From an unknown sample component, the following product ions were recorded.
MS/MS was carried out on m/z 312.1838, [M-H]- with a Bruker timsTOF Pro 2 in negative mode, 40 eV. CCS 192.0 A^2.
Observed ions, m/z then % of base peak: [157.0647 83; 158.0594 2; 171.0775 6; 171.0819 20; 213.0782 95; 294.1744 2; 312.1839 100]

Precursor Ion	C17H22N5O-
Formula	C17H23N5O
Smiles	Cc1nnc(-c2ccc(C(=O)N3CCCC(C)C3CN)cc2)[nH]1
